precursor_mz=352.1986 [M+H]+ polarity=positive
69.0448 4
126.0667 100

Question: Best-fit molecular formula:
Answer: C16H25N5O4
Question: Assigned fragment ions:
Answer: 126.0667 C5H8N3O+
Question: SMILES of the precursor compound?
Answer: Cn1nc(CN2CCCCC(NC(=O)C3(C)COC3)C2=O)n(C)c1=O
Question: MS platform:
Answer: Bruker timsTOF Pro 2
Question: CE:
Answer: 60 eV
Question: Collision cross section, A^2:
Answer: 171.1
